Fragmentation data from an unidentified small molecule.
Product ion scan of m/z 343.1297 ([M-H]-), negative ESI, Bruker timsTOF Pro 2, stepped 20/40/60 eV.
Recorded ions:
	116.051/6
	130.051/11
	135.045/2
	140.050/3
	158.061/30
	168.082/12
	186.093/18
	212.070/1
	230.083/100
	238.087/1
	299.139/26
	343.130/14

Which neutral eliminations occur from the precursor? CO2 (carbon dioxide) to 299.139. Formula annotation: C18H20N2O5. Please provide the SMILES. Cc1ccc(-c2cnc(CCC(=O)N3CCOCC3C(=O)O)o2)cc1.
